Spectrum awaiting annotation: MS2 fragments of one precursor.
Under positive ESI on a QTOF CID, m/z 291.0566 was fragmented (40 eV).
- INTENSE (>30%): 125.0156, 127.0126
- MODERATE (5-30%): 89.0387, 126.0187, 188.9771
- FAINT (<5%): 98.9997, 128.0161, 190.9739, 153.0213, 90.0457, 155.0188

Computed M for [M+H]+: 291.0566 - 1.0073 = 290.0493
Elemental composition C11H15ClN2O3S (+0.5 ppm, RDBE 5), picked from 63 formulas within 10 ppm.
Fragments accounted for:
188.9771 C7H6ClO2S+, loss of C4H10N2O
125.0156 C7H6Cl+, loss of C4H10N2O3S; chlorobenzyl
89.0387 C7H5+, loss of C4H11ClN2O3S
Explained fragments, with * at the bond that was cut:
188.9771 *S(=O)(=O)c1ccc(Cl)cc1C
125.0156 *c1ccc(Cl)cc1C
89.0387 *c1ccc(*)c(C)c1
Everything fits CNC(=O)CN(C)S(=O)(=O)c1ccc(Cl)cc1C, a C11H15ClN2O3S molecule.
